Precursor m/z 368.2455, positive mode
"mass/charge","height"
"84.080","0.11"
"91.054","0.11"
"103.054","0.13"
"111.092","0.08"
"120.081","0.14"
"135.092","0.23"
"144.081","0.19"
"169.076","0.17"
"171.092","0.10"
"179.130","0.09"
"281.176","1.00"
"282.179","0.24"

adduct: [M+H]+
formula: C21H29N5O
fragments: 281.176 C17H21N4+, 171.092 C11H11N2+, 144.081 C10H10N+, 135.092 C8H11N2+, 120.081 C8H10N+, 103.054 C8H7+, 91.054 C7H7+, 84.080 C5H10N+
diagnostic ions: 91.054 = benzyl/tropylium, 84.080 = tetrahydropyridinium (piperidine type)
smiles: c1ccc(C(CNc2cc(N3CCCCC3)ncn2)N2CCOCC2)cc1
instrument: Bruker timsTOF Pro 2
collision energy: 60 eV
ccs: 193.9
